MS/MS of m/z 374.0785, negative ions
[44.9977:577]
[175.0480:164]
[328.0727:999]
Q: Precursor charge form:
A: [M+HCOO]-
Q: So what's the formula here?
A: C14H14F3N3OS
Q: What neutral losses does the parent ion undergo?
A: CH2O2 (formic acid from the adduct) to 328.0727
Q: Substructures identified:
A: amide, thiophene, pyrazole, trifluoromethyl
Q: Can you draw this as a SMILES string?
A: O=C(NCCn1nc(C(F)(F)F)cc1C1CC1)c1ccsc1
Q: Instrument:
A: Orbitrap ID-X
Q: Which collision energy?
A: NCE 15
